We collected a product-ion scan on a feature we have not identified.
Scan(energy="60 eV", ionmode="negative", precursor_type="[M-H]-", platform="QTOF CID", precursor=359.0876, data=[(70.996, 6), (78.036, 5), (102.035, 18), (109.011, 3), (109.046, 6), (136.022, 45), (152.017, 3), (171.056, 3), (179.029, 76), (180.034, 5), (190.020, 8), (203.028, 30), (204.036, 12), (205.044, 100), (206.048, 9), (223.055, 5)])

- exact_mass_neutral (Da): 360.0944
- State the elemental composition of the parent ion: C18H16FN2O3S-
- Assigned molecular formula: C18H17FN2O3S
- Rings/DBs: 11
- What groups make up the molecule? ester, benzene ring, thiophene, pyrimidine, aryl fluoride
- Any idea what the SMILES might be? Cc1sc2nc(C(C)OC(=O)Cc3ccc(F)cc3)[nH]c(=O)c2c1C
